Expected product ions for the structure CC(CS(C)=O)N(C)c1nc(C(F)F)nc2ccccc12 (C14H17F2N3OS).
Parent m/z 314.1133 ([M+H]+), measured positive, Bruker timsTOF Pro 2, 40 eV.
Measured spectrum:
-----
180.0497 7
188.0621 2 (C10H7FN3+)
208.0687 33 (C10H8F2N3+)
210.0853 4 (C10H10F2N3+)
230.1093 7 (C13H13FN3+)
234.0837 3 (C12H10F2N3+)
236.0992 5 (C12H12F2N3+)
250.1155 100 (C13H14F2N3+)
-----
